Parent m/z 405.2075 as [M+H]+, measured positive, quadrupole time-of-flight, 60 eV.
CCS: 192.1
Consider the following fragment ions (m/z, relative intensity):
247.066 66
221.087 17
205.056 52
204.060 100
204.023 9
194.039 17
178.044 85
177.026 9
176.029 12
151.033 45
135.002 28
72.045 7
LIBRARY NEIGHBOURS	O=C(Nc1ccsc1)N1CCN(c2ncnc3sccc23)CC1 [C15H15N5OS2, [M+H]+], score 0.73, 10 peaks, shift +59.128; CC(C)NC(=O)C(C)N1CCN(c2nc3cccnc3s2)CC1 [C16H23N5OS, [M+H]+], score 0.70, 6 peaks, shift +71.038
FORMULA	C19H28N6O2S
FRAGMENTS	247.066 C11H11N4OS+, 221.087 C10H13N4S+, 205.056 C9H9N4S+, 204.060 C10H10N3S+, 204.023 C9H6N3OS+, 178.044 C8H8N3S+, 176.029 C8H6N3S+, 135.002 C6H3N2S+
RDBE	9
SMILES	CC(C)CC(NC(=O)N1CCN(c2ncnc3sccc23)CC1)C(=O)N(C)C
